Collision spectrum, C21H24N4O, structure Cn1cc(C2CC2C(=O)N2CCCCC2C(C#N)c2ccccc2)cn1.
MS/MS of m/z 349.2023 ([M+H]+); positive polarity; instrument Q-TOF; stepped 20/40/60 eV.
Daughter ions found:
LARGE [over 30%]: [349.203 [C21H25N4O+]	149.071 [C8H9N2O+]	84.081 [C5H10N+]	121.077 [C7H9N2+]	232.145 [C13H18N3O+]]
MEDIUM [5 to 30%]: [94.066 [C6H8N+]]
CCS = 193.5
